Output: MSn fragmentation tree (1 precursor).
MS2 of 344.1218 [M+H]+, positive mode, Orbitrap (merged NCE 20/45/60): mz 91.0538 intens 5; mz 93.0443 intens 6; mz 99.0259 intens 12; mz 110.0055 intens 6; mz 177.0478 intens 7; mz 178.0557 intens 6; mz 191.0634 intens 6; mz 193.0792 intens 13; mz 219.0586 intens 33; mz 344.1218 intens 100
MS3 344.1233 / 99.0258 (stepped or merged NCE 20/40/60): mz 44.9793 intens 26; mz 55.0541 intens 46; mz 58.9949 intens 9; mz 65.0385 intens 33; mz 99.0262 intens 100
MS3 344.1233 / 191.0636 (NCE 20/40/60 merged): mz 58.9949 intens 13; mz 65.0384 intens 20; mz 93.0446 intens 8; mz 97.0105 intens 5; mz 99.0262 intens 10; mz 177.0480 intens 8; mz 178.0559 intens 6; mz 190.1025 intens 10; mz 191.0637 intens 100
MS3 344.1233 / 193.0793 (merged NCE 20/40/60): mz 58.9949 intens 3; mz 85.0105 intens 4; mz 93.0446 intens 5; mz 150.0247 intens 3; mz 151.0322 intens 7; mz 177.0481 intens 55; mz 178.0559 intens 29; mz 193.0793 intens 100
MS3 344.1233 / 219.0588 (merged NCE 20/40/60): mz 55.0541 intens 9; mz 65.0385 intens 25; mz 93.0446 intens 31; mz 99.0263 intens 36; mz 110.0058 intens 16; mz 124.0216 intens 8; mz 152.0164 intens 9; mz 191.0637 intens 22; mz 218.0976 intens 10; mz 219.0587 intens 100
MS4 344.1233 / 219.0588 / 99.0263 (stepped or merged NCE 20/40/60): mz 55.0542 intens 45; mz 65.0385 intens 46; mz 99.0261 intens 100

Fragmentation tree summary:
C18H19FN3OS+, minus C8H8FNO gives C10H11N2S+
C18H19FN3OS+, minus C8H6FNO gives C10H13N2S+
C18H19FN3OS+, minus C7H8FN gives C11H11N2OS+
1. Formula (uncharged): C18H18FN3OS
2. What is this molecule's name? N-(3-FLUORO-4-METHYLPHENYL)-4-(PROPAN-2-YL)-2-(1H-PYRROL-1-YL)-1,3-THIAZOLE-5-CARBOXAMIDE
3. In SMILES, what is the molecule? Cc1ccc(NC(=O)c2sc(-n3cccc3)nc2C(C)C)cc1F
